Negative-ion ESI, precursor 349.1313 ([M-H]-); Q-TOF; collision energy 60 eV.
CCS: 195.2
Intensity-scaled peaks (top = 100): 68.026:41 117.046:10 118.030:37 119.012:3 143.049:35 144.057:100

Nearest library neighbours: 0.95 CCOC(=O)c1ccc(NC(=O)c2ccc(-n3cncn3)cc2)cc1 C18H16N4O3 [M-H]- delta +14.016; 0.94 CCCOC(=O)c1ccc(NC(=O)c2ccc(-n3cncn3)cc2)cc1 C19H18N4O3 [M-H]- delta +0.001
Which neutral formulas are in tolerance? C14H27ClF3O2P (-1.0 ppm), C11H20ClFN8O2 (+1.1 ppm), C19H18N4O3 (+2.0 ppm), C13H20F2N4O5 (-4.6 ppm); 74 CHNOPSFCl formulas within 10 ppm
Identify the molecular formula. C19H18N4O3
What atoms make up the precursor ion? C19H17N4O3-
Does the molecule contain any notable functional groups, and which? ester; amide; benzene ring
Proposed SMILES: c1(NC(=O)c2ccc(-n3cncn3)cc2)ccc(C(=O)OC(C)C)cc1
So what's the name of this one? propan-2-yl 4-[4-(1H-1,2,4-triazol-1-yl)benzamido]benzoate
